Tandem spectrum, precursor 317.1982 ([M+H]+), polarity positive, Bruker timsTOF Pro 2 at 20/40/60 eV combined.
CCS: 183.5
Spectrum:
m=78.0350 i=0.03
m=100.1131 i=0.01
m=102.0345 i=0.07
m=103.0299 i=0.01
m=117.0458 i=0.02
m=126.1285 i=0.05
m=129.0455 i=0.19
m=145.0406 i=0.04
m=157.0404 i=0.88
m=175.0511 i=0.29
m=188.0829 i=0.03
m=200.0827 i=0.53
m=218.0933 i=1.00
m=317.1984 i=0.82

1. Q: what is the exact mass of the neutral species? 316.1899
2. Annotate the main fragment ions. 218.0933 C11H12N3O2+; 200.0827 C11H10N3O+; 157.0404 C9H5N2O+
3. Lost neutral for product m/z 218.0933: C6H13N
4. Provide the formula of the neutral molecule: C17H24N4O2
5. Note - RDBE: 8
6. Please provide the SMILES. CC1(C)CCN(CCNC(=O)c2ccc3[nH]c(CO)nc3c2)C1
